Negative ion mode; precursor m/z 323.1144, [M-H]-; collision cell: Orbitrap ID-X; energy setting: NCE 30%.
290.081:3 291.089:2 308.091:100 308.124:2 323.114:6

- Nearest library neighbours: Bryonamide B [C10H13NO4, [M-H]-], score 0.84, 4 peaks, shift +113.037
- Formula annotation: C17H16N4O3
- Translate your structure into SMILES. COc1ccc(O)c(C(=O)NCc2ccc(-n3ccnc3)nc2)c1
